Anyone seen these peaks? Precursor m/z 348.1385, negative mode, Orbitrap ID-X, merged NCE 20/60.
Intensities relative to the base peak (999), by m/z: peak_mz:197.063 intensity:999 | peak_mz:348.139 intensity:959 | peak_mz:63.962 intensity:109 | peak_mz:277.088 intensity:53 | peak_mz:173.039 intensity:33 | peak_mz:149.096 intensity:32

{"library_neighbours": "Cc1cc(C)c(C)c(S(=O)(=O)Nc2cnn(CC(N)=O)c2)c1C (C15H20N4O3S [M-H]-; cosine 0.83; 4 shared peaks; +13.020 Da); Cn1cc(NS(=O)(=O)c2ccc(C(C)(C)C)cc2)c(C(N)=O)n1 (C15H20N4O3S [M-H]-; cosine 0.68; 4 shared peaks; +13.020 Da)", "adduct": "[M-H]-", "formula": "C17H23N3O3S", "fragments": "63.962 O2S-", "smiles": "CC(C)(C)c1ccc(S(=O)(=O)Nc2cnn(C3CCOC3)c2)cc1"}
